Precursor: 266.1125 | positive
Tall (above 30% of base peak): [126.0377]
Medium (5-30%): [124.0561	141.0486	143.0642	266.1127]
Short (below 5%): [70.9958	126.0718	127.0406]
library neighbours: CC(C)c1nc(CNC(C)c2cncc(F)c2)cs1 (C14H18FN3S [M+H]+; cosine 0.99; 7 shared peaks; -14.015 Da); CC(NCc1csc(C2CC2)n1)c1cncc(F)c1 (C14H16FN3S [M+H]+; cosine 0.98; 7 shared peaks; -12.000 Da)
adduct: [M+H]+
formula: C13H16FN3S
smiles: CCc1nc(CNC(C)c2cncc(F)c2)cs1
name: [(2-ethyl-1,3-thiazol-4-yl)methyl][(1S)-1-(5-fluoropyridin-3-yl)ethyl]amine
instrument: Bruker timsTOF Pro 2
collision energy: 20 eV
ccs: 159.7
